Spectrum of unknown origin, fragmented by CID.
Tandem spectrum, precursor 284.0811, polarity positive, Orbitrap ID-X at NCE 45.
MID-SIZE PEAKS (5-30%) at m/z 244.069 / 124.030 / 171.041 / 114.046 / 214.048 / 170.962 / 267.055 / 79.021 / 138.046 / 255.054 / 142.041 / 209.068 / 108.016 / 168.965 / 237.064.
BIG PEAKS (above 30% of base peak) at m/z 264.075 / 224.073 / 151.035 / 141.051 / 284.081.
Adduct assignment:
[M+H-H2O]+
neutral_monoisotopic_mass:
301.0838
Deduce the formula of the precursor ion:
C13H10F4N3+
Assign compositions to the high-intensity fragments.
267.055 C13H7F4N2+, 264.075 C13H9F3N3+, 244.069 C13H8F2N3+, 171.041 C9H6F3+, 151.035 C9H5F2+, 141.051 C8H7F2+, 124.030 C5H3FN3+, 114.046 C4H5FN3+
Formula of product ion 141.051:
C8H7F2+
Which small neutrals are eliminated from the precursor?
H3N (ammonia) to 267.055; FH (hydrogen fluoride) to 264.075
Anyone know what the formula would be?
C13H11F4N3O
Ring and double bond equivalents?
8
functional_groups:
alcohol; aniline nitrogen; benzene ring; pyrimidine; trifluoromethyl; aryl fluoride
Any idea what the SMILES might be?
FC(F)(F)c1ccc(C(O)CNc2ncc(F)cn2)cc1
